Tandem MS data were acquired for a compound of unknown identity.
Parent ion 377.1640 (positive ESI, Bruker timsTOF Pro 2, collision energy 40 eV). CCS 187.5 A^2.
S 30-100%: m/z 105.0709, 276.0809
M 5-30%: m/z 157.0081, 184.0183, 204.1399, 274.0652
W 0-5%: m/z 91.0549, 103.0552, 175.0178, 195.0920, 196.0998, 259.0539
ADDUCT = [M+H]+
NEUTRAL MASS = 376.1569
PRECURSOR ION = C18H25N4O3S+
FRAGMENTS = 276.0809 C13H14N3O2S+; 274.0652 C13H12N3O2S+; 204.1399 C13H18NO+; 157.0081 C5H5N2O2S+; 105.0709 C8H9+
DIAGNOSTIC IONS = 91.0549 = benzyl/tropylium
FORMULA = C18H24N4O3S
RDBE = 9
GROUPS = alcohol, tertiary amine, sulfonamide, benzene ring, pyridine, piperidine
SMILES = NS(=O)(=O)c1ccc(NCc2ccccc2CN2CCC(O)CC2)nc1
